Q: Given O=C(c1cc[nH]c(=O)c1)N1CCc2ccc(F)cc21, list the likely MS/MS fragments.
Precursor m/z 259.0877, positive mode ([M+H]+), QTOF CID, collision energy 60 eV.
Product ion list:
strong (>30%): 136.0561 95.0371 77.0263
medium (5-30%): 146.0405 109.0456 78.0340 76.0183
weak (<5%): 94.0291
Ion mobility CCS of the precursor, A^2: 162.2
